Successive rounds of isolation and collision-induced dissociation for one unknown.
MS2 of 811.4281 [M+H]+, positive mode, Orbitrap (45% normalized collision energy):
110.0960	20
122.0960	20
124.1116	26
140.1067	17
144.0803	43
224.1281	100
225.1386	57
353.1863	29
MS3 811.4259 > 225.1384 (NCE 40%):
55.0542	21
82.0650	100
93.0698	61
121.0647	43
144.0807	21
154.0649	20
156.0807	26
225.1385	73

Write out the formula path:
C46H59N4O9+ -(C31H42N2O9)-> C15H17N2+
Question: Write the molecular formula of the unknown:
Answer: C46H58N4O9
Question: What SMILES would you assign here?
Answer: CCC1(O)CC2CN(CCc3c([nH]c4ccccc34)C(C(=O)OC)(c3cc4c(cc3OC)N(C)C3C(O)(C(=O)OC)C(OC(C)=O)C5(CC)C=CCN6CCC43C65)C2)C1
Question: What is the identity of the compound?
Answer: vinblastine
Question: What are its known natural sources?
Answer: Catharanthus roseus, Catharanthus trichophyllus, Catharanthus ovalis
